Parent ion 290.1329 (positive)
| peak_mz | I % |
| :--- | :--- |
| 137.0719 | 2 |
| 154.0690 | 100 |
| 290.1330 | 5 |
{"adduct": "[M+H]+", "formula": "C15H19N3OS", "smiles": "CCC(C)(NC(=O)c1ccc(C)nc1)c1nc(C)cs1", "name": "6-methyl-N-[2-(4-methyl-1,3-thiazol-2-yl)butan-2-yl]pyridine-3-carboxamide", "instrument": "Bruker timsTOF Pro 2", "collision_energy": "20 eV", "ccs": "170.1"}
